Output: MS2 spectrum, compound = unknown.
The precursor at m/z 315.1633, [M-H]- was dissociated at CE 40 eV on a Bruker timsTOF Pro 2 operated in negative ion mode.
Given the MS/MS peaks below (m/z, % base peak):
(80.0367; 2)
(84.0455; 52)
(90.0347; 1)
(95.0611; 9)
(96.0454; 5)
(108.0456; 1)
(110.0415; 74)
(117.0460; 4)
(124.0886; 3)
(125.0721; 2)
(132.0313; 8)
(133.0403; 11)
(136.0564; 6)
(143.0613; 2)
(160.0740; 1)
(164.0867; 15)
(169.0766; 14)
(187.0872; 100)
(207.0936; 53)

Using [M-H]-, the arithmetic 315.1633 + 1.0073 gives 316.1706 Da for M.
At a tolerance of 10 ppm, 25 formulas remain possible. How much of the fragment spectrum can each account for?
C14H22F2N4O2 -1.6 ppm, 68%
C17H21FN4O +2.0 ppm, 100%
C10H18F2N10 +6.9 ppm, 83%
Formula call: C17H21FN4O | +2.0 ppm | RDBE 9
How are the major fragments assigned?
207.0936 C11H12FN2O-, loss of C6H8N2
187.0872 C11H11N2O-, loss of C6H9FN2
169.0766 C11H9N2-, loss of C6H11FN2O
164.0867 C10H11FN-, loss of C7H9N3O
133.0403 C7H5N2O-, loss of C10H15FN2
110.0415 C6H5FN-, loss of C11H15N3O
84.0455 C4H6NO-, loss of C13H14FN3
Product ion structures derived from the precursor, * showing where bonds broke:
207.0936 *NC(=O)C1CCN(c2ccccc2F)C1
187.0872 *NC(=O)C1CCN(c2ccccc2*)C1
164.0867 *C1CCN(c2ccccc2F)C1
110.0415 *N(*)c1ccccc1F
Identified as C1(C(=O)NCc2cc(CC)n[nH]2)CCN(c2ccccc2F)C1 (molecular formula C17H21FN4O).
